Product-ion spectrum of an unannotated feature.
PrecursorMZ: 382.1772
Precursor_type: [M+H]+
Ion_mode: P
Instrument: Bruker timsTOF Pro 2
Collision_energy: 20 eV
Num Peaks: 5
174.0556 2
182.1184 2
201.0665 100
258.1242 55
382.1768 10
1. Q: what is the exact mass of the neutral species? 381.1689
2. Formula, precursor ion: C21H24N3O4+
3. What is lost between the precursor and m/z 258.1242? C7H8O2
4. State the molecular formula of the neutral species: C21H23N3O4
5. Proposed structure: COc1ccc(OC(C)CNC(=O)c2ccccc2Oc2cnn(C)c2)cc1
